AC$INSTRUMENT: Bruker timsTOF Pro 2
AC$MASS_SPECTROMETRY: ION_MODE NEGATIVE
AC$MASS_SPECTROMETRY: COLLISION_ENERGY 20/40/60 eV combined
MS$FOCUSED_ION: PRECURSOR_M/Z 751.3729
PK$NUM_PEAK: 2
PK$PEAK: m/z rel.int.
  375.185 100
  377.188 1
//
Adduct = [2M-H]-
Formula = C22H24N4O2
Precursor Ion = C44H47N8O4-
